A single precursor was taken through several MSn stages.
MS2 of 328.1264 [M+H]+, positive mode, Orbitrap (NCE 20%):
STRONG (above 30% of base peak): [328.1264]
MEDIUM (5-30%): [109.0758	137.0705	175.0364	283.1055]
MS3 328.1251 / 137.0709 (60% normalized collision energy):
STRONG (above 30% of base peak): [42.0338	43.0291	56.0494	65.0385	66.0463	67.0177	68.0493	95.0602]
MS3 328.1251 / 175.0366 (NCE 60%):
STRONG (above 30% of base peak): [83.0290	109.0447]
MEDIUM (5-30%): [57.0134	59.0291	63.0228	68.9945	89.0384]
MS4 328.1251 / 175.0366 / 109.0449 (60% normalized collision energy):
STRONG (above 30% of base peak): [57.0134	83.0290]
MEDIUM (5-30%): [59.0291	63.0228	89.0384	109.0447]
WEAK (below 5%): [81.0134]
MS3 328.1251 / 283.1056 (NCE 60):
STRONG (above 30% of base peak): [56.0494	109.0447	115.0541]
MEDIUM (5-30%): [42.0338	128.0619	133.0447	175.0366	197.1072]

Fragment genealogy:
C15H17F3N3O2+, minus C8H8F3NO gives C7H9N2O+
C15H17F3N3O2+, minus C7H11N3O gives C8H6F3O+
C15H17F3N3O2+, minus CH3NO gives C14H14F3N2O+
Formula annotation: C15H16F3N3O2
Structure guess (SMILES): Cc1cc(C)n(CC(=O)NCc2ccccc2OC(F)(F)F)n1
